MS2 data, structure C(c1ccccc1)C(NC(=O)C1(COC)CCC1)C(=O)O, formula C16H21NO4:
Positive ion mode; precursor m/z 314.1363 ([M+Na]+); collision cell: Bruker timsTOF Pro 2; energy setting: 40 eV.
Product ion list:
m/z=119.072; rel=3 / m/z=120.078; rel=19; ann=C6H11NNa+ / m/z=120.081; rel=100; ann=C8H10N+ / m/z=146.021; rel=12; ann=C6H5NNaO2+ / m/z=174.015; rel=4; ann=C7H5NNaO3+
CCS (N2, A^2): 169.5
